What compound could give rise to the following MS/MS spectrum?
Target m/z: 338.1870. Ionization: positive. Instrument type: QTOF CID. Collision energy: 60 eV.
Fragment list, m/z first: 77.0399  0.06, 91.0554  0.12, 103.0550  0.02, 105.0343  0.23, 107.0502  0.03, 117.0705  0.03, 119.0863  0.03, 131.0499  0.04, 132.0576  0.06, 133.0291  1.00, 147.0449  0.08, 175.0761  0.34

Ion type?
[M+H]+
So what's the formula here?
C20H23N3O2
Top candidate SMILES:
CC1(C)COc2c(C(=O)N3CCC(c4ccncn4)CC3)cccc21
